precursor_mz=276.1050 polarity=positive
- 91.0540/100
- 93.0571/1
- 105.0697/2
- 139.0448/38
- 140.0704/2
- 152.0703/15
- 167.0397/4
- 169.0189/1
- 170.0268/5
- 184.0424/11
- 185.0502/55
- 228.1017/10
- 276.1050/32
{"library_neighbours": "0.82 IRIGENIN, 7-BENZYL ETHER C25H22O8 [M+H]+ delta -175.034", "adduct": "[M+H]+", "candidate_formulas": "C15H17NO2S (-1.0 ppm), C9H16F3NO5 (-1.2 ppm), C8H17N7S2 (-3.5 ppm), C8H20ClFN3O2P (+4.2 ppm); 13 CHNOPSFCl formulas within 5 ppm", "formula": "C15H17NO2S", "diagnostic_ions": "91.0540 = benzyl/tropylium", "groups": "methoxy, thioether, benzene ring, pyridine", "smiles": "COc1cc(C)nc(OC)c1SCc1ccccc1", "instrument": "Orbitrap ID-X", "collision_energy": "30% (normalized)"}
